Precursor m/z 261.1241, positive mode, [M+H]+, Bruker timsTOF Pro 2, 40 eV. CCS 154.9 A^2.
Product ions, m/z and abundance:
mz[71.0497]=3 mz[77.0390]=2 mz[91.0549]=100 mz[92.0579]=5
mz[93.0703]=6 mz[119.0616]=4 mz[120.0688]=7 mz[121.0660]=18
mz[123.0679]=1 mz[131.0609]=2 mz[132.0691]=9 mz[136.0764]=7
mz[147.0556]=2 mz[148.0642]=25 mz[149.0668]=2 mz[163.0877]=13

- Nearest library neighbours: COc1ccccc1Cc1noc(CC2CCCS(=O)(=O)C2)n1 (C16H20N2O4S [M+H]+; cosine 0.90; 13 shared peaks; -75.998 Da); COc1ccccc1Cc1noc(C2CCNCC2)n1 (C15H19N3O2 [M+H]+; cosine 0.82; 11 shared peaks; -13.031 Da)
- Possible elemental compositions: C7H16N8OS (+0.2 ppm), C9H19F3N2OS (-0.8 ppm), C14H16N2O3 (+2.8 ppm); 18 CHNOPSFCl formulas within 10 ppm
- Give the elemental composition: C14H16N2O3
- Assigned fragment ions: 163.0877 C9H11N2O+, 148.0642 C8H8N2O+, 132.0691 C8H8N2+, 121.0660 C8H9O+, 120.0688 C7H8N2+, 119.0616 C7H7N2+, 93.0703 C7H9+, 91.0549 C7H7+
- Loss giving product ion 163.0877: C5H6O2
- What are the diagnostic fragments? 91.0549 = benzyl/tropylium
- Enter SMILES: COc1ccccc1Cc1noc(C2CCCO2)n1
